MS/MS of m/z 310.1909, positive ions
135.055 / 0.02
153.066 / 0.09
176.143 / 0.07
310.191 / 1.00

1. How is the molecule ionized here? [M+H]+
2. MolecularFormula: C19H23N3O
3. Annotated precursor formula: C19H24N3O+
4. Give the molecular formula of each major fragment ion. 176.143 C12H18N+
5. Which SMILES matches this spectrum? O=C(c1cc(C2CC2)[nH]n1)N1CCC(Cc2ccccc2)CC1
6. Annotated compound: 4-BENZYL-1-(3-CYCLOPROPYL-1H-PYRAZOLE-5-CARBONYL)PIPERIDINE
7. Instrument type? Orbitrap ID-X
8. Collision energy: NCE 20
